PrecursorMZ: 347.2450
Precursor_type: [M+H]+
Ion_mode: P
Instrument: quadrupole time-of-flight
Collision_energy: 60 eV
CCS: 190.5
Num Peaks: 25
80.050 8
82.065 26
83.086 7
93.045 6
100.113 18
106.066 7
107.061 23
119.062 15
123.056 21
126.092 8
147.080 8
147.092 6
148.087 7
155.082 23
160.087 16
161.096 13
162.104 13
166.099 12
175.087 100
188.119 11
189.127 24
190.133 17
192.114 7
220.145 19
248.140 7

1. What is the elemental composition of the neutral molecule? C19H30N4O2
2. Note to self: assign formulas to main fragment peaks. 220.145 C12H18N3O+; 175.087 C10H11N2O+; 123.056 C6H7N2O+; 107.061 C6H7N2+; 82.065 C5H8N+
3. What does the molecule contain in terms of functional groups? amide; methoxy; piperidine; pyrimidine
4. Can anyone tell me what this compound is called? 2-(methoxymethyl)-4-methyl-6-[3-(4-methylpiperidine-1-carbonyl)piperidin-1-yl]pyrimidine
5. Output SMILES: COCc1nc(C)cc(N2CCCC(C(=O)N3CCC(C)CC3)C2)n1
